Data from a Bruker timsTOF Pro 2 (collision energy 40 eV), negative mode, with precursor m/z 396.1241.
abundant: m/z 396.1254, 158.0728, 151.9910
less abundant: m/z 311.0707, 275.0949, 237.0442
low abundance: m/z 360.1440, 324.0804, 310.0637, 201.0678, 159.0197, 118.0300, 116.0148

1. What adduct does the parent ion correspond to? [M-H]-
2. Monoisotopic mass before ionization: 397.1306
3. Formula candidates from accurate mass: C11H22ClFN9O2P (+1.8 ppm), C20H20ClN5O2 (+2.1 ppm), C15H25F2N3O3S2 (+2.1 ppm), C18H16F5N5 (-3.0 ppm), C12H25Cl2N9S (-4.3 ppm); 136 CHNOPSFCl formulas within 10 ppm
4. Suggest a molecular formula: C20H20ClN5O2
5. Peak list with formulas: 237.0442 C11H10ClN2O2-, 158.0728 C9H8N3-, 151.9910 C7H3ClNO-
6. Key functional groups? amide; benzene ring; pyridine; pyrazole; aryl chloride
7. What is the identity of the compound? N-[3-chloro-4-(propylcarbamoyl)phenyl]-5-(1-methyl-1H-pyrazol-4-yl)pyridine-3-carboxamide
8. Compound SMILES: CCCNC(=O)c1ccc(NC(=O)c2cncc(-c3cnn(C)c3)c2)cc1Cl
